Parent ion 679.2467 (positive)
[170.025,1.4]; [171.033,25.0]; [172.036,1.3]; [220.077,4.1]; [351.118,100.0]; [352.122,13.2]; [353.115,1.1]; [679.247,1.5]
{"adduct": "[2M+Na]+", "formula": "C15H24N2O2S2", "rdbe": "5", "smiles": "CCCNC(=O)CS(=O)Cc1csc(C2CCCCC2)n1", "instrument": "Bruker timsTOF Pro 2", "collision_energy": "20/40/60 eV combined", "ccs": "271.7"}
